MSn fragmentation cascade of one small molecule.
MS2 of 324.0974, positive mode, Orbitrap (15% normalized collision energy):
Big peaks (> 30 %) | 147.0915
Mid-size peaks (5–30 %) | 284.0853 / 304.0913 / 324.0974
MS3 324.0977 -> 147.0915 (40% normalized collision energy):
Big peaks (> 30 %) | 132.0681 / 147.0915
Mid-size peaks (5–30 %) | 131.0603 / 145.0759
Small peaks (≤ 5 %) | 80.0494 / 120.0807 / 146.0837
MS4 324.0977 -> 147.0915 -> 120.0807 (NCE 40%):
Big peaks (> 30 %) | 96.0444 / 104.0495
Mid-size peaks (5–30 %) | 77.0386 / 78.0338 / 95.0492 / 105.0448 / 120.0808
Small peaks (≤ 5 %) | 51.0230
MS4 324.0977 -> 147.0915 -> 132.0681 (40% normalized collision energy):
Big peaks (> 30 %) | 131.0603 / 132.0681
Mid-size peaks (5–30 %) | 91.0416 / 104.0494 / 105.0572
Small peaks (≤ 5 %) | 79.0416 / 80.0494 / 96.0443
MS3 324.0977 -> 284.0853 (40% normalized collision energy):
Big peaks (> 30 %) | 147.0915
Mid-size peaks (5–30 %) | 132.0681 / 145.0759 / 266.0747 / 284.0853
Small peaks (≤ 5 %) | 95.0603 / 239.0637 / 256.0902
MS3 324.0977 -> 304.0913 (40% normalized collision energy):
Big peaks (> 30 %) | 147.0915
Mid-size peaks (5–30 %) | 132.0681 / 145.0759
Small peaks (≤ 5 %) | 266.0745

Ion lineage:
C15H16F2N3OS+ -(C6H5F2NOS)-> C9H11N2+ -(CHN)-> C8H10N+
C15H16F2N3OS+ -(C6H5F2NOS)-> C9H11N2+ -(CH3)-> C8H8N2+
C15H16F2N3OS+ -(F2H2)-> C15H14N3OS+
C15H16F2N3OS+ -(FH)-> C15H15FN3OS+
- What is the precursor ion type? [M+H]+
- What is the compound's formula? C15H15F2N3OS
- Compound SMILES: Cc1ccnc(C(NC(=O)c2ccsc2C(F)F)C2CC2)n1
